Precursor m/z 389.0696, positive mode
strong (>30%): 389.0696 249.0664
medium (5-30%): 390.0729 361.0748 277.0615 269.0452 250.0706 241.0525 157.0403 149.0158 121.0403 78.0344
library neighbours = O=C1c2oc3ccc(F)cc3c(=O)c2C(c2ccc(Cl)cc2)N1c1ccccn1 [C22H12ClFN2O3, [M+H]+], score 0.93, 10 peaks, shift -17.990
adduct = [M+H]+
candidate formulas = C15H18ClF4O3P (+1.3 ppm), C12H8N10O6 (-1.3 ppm), C22H13ClN2O3 (+2.2 ppm), C9H15ClF2N8O3S (-5.5 ppm); 209 CHNOPSFCl formulas within 10 ppm
formula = C22H13ClN2O3
precursor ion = C22H14ClN2O3+
fragments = 361.0748 C21H14ClN2O2+, 277.0615 C16H9N2O3+, 249.0664 C15H9N2O2+, 121.0403 C6H5N2O+, 78.0344 C5H4N+
neutral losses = CO (carbon monoxide) to 361.0748
groups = lactam, benzene ring, pyridine, aryl chloride
smiles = O=C1c2oc3ccccc3c(=O)c2C(c2ccc(Cl)cc2)N1c1ccccn1
instrument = Bruker timsTOF Pro 2
collision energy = 20/40/60 eV combined
ccs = 189.4
